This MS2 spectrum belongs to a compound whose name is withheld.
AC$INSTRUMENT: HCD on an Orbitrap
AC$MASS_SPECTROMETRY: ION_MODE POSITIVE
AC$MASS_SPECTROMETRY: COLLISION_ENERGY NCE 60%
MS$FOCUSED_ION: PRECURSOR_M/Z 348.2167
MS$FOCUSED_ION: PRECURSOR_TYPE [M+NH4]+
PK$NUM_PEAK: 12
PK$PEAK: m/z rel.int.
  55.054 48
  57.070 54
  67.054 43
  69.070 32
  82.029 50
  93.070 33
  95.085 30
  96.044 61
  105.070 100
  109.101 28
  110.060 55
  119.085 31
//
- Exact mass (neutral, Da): 330.1831
- Identify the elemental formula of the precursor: C20H30NO4+
- Which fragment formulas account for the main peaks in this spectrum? 105.070 C8H9+, 57.070 C4H9+, 55.054 C4H7+
- The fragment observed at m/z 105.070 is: C8H9+
- What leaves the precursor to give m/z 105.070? C12H21NO4
- Notable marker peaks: 57.070 = butyl cation
- Elemental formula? C20H26O4
- Equivalents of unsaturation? 8
- What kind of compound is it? Diterpenoids
- What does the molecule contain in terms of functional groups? carboxylic acid, ketone, alcohol, benzene ring
- Molecular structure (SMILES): CC(C)(O)c1ccc2c(c1)C(=O)CC1C(C)(C(=O)O)CCCC21C
- Substance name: 15-Hydroxy-7-oxodehydroabietic acid
